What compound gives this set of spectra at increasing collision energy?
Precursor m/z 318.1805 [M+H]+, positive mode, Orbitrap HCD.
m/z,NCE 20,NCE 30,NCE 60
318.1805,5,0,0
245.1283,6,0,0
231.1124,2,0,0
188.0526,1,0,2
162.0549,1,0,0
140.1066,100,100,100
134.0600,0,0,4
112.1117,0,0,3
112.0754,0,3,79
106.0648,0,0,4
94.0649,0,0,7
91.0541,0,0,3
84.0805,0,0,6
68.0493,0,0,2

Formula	C17H23N3O3
Smiles	CNC(=O)c1cccc(NC(=O)C2(N3CCOCC3)CCC2)c1
